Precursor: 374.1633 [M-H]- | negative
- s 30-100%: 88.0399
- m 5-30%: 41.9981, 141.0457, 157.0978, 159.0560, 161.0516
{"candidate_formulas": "C18H22FN5O3 (-0.2 ppm), C17H30Cl2F3N (-0.4 ppm), C15H28F3NO4S (+3.9 ppm); 36 CHNOPSFCl formulas within 5 ppm", "formula": "C18H22FN5O3", "fragments": "161.0516 C9H6FN2-, 159.0560 C9H7N2O-, 157.0978 C7H13N2O2-, 141.0457 C9H5N2-, 88.0399 C3H6NO2-, 41.9981 CNO-", "diagnostic_ions": "41.9981 = cyanate", "smiles": "COCC(=O)N1CCN(C(=O)NCc2ccc(-n3ccnc3)c(F)c2)CC1", "instrument": "Orbitrap ID-X", "collision_energy": "NCE 60%"}
